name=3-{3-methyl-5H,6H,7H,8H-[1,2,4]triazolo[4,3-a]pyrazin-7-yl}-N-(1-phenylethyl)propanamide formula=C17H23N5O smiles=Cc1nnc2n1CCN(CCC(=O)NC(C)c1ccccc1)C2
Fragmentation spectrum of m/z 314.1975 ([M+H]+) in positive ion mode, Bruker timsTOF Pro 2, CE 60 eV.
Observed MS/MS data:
151.0985 14 C7H11N4+
138.0908 18 C8H12NO+
137.0828 18 C6H9N4+
123.0924 33 C7H11N2+
123.0674 13 C5H7N4+
122.0718 15 C6H8N3+
110.0721 22 C5H8N3+
108.0692 12 C6H8N2+
105.0706 100 C8H9+
103.0550 27 C8H7+
96.0816 11 C6H10N+
96.0568 33 C4H6N3+
95.0611 22 C5H7N2+
94.0655 10 C6H8N+
83.0480 7 C5H7O+
82.0654 14 C5H8N+
80.0502 12 C5H6N+
79.0546 33 C6H7+
77.0389 34 C6H5+
68.0499 10 C4H6N+
CCS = 166.8
